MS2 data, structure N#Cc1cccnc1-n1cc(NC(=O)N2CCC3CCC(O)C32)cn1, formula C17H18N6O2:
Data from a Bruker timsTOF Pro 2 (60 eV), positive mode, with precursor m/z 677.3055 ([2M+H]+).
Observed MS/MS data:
321.146;100% = C17H17N6O+
212.058;69% = C10H6N5O+
110.097;67% = C7H12N+
339.157;57% = C17H19N6O2+
154.087;39% = C8H12NO2+
126.093;14% = C7H12NO+
136.075;12% = C8H10NO+
229.083;12% = C10H9N6O+
93.070;7% = C7H9+
294.133;4% = C16H16N5O+
81.069;4% = C6H9+
128.107;4% = C7H14NO+
Ion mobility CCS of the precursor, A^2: 245.8
